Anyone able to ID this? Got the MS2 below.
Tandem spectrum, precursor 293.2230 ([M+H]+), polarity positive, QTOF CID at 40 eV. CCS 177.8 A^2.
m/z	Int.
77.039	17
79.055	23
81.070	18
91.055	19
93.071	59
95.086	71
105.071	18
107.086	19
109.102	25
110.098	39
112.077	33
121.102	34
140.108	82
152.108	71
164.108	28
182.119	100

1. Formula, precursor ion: C17H29N2O2+
2. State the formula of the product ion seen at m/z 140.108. C8H14NO+
3. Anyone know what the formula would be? C17H28N2O2
4. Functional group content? urea; piperidine
5. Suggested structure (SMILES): O=C(NC1CC12CCCC2)N1CCC2(CCOCC2)CC1
